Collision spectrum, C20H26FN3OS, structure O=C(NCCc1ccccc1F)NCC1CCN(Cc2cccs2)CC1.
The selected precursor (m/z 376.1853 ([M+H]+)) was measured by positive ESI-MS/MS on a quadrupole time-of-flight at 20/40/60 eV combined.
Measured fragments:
MZ = np.array([96.081, 97.011, 141.103, 236.092, 237.106, 239.104, 376.186])
i = np.array([3.7, 100.0, 2.2, 2.4, 37.3, 2.3, 31.3])
label = ["C6H10N+", "C5H5S+", "C7H13N2O+", "", "C12H17N2OS+", "", "C20H27FN3OS+"]
